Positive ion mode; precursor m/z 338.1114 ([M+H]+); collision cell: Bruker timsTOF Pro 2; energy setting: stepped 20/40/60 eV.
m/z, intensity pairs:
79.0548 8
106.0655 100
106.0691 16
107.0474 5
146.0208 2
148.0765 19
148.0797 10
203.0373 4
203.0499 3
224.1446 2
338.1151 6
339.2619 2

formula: C16H14F3N3O2
smiles: c1(CNC(=O)c2ccc(C(F)(F)F)cn2)ccc(NC(C)=O)cc1
